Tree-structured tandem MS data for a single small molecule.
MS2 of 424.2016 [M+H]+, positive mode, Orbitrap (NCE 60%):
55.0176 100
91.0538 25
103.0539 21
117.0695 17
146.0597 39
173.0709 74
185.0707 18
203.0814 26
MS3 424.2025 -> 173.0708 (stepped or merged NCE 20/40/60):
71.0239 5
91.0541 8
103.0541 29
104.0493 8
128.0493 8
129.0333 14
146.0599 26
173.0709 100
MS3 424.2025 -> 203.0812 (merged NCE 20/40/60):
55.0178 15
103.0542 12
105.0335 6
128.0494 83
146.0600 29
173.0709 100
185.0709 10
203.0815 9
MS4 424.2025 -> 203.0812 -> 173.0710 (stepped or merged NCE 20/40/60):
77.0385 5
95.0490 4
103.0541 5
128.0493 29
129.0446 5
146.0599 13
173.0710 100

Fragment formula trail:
C27H26N3O2+ -(C17H17NO)-> C10H9N2O+
FORMULA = C27H25N3O2
SMILES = O=C(Cn1cnc(-c2ccccc2)cc1=O)NCCC(c1ccccc1)c1ccccc1
